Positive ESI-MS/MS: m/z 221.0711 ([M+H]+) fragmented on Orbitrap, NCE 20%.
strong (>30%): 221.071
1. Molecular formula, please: C14H8N2O
2. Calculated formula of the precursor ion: C14H9N2O+
